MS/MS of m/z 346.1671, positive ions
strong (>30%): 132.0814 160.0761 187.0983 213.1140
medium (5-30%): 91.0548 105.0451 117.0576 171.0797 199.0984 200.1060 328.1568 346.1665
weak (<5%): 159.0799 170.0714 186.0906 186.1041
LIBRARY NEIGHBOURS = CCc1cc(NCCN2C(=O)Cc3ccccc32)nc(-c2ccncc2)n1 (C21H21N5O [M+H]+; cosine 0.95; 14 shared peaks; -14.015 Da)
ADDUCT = [M+H]+
CANDIDATE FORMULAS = C14H24ClF4N3 (+1.0 ppm), C20H19N5O (+2.5 ppm), C12H29ClN3O4P (+4.1 ppm), C16H25ClFN3O2 (-6.1 ppm); 46 CHNOPSFCl formulas within 10 ppm
FORMULA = C20H19N5O
DIAGNOSTIC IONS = 91.0548 = benzyl/tropylium
RDBE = 14
SMILES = c1cc(-c2nc(C)cc(NCCN3C(=O)Cc4ccccc43)n2)ccn1
INSTRUMENT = Bruker timsTOF Pro 2
COLLISION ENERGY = 40 eV
CCS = 188.4
